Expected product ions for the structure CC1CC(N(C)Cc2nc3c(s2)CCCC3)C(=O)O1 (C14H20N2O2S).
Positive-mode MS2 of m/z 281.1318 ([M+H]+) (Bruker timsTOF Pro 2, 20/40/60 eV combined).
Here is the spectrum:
77.0385 -> I=33, 91.0546 -> I=27, 111.0267 -> I=73, 112.0318 -> I=41, 118.0654 -> I=27, 152.0534 -> I=999, 154.0501 -> I=53, 281.1320 -> I=97
Ion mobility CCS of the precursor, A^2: 162.5
